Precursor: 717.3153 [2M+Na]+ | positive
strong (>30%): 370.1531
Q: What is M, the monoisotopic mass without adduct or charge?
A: 347.1634
Q: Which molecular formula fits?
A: C21H21N3O2
Q: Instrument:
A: Bruker timsTOF Pro 2
Q: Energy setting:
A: 40 eV
Q: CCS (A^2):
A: 267.8
